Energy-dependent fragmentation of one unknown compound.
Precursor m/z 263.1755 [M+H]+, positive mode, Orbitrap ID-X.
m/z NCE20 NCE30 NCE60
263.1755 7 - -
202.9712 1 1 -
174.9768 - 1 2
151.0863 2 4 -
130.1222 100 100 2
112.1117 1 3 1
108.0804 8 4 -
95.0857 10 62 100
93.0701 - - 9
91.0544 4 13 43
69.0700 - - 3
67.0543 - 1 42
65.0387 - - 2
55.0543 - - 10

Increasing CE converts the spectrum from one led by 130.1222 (C7H16NO+) to one led by 95.0857 (C7H11+).
Fragments	130.1222 C7H16NO+, 95.0857 C7H11+, 91.0544 C7H7+, 67.0543 C5H7+
Formula	C15H22N2O2
Smiles	O=C(NCc1ccccc1)NC1CCCCC1CO
